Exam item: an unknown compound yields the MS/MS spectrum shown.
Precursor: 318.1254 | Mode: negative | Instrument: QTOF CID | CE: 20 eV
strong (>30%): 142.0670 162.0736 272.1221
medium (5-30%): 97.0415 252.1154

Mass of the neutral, [M+HCOO]- basis: 318.1254 - 44.9982 = 273.1272 Da
The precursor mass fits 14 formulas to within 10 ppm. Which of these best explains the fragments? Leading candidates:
C15H16FN3O -2.0 ppm, 100%
C10H16F5N3 +2.8 ppm, 100%
C8H13F2N9 +3.7 ppm, 100%
C12H17F2N3O2 -6.2 ppm, 100%
C13H21FNO2P -8.0 ppm, 100%
Fragment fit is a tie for C12H17F2N3O2 and C10H16F5N3. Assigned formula C12H17F2N3O2 (-6.2 ppm, RDBE 5).
Candidate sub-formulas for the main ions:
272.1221 C12H16F2N3O2-, loss of formic acid from the adduct (CH2O2)
252.1154 C12H15FN3O2-, loss of CH3FO2
162.0736 C7H10F2NO-, loss of C6H8N2O3
142.0670 C7H9FNO-, loss of C6H9FN2O3
Fragment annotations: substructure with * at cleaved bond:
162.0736 *NC(=O)C1CCC(F)(F)CC1
We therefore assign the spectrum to Cc1noc(CCNC(=O)C2CCC(F)(F)CC2)n1, a compound of formula C12H17F2N3O2.
